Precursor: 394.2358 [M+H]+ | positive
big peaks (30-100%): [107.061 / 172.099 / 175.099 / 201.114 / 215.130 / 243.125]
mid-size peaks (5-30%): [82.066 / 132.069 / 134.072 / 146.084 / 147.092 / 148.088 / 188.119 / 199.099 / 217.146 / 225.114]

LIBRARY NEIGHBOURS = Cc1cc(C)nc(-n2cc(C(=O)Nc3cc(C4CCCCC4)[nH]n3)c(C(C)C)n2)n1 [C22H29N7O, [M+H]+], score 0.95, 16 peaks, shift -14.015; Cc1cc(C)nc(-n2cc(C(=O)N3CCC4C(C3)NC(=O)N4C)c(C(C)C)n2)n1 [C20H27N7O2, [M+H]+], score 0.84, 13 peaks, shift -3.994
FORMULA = C21H27N7O
NAME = N-(5-cyclopentyl-1H-pyrazol-3-yl)-1-(4,6-dimethylpyrimidin-2-yl)-3-(propan-2-yl)-1H-pyrazole-4-carboxamide
SMILES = Cc1cc(C)nc(-n2cc(C(=O)Nc3cc(C4CCCC4)[nH]n3)c(C(C)C)n2)n1
INSTRUMENT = Bruker timsTOF Pro 2
COLLISION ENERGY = 60 eV
CCS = 213.1
